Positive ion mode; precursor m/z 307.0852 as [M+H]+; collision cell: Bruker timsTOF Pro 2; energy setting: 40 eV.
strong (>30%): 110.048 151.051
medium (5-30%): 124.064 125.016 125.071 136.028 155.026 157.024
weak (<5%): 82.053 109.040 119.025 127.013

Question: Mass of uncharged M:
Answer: 306.0771
Question: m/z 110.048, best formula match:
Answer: C5H6N2O+
Question: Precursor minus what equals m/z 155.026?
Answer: C7H8N2O2
Question: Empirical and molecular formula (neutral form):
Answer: C15H15ClN2O3
Question: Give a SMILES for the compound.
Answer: C(=O)(Cc1cc(Cl)ccc1OC)Nc1ccc(OC)nc1
